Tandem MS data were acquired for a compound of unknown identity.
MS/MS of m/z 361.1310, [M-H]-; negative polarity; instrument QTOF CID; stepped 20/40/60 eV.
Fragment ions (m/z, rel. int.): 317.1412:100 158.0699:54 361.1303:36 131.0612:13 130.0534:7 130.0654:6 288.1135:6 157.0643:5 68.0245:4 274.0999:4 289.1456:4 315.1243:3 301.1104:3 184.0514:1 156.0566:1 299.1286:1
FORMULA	C20H18N4O3
SMILES	Cc1cc(-n2cncn2)ccc1C(=O)N1Cc2ccccc2CC1C(=O)O
